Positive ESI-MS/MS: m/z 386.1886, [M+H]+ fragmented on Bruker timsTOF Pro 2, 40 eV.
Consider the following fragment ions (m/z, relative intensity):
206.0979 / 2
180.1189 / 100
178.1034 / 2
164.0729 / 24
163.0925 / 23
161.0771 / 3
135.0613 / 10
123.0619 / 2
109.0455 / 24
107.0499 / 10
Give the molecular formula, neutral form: C21H24FN3O3. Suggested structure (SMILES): NC(=O)COc1cccc(CNC(=O)N2CCC(Cc3ccc(F)cc3)C2)c1.
